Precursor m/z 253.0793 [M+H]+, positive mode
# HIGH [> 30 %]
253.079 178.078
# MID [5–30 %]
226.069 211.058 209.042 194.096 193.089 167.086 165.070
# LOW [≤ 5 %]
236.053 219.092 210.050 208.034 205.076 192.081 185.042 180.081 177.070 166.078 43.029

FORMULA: C15H12N2S
PRECURSOR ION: C15H13N2S+
CLASS: Organoheterocyclic compounds > Azoles
SMILES: Nc1nc(-c2ccc(-c3ccccc3)cc2)cs1
INSTRUMENT: Orbitrap ID-X
COLLISION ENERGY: NCE 45%
